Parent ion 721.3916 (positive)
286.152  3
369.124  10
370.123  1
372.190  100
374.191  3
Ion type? [2M+Na]+. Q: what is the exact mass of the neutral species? 349.2002. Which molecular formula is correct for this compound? C18H27N3O4. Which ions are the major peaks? 372.190 C18H27N3NaO4+. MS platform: Bruker timsTOF Pro 2. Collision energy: 40 eV. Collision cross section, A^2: 263.7.
